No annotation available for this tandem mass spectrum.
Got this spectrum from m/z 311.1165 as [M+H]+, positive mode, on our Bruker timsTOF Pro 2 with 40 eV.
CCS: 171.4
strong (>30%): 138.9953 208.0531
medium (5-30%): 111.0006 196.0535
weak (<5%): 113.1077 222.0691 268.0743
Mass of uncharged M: 310.1084
Identify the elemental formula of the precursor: C15H20ClN2O3+
Formula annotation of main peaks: 208.0531 C11H11ClNO+, 196.0535 C10H11ClNO+, 138.9953 C7H4ClO+, 111.0006 C6H4Cl+
How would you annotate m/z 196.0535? C10H11ClNO+
To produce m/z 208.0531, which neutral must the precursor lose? C4H9NO2
So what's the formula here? C15H19ClN2O3
Ring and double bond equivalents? 7
Substructures: carboxylic acid; amide; tertiary amine; benzene ring; aryl chloride
Proposed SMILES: O=C(O)CCN1CCCN(C(=O)c2cccc(Cl)c2)CC1
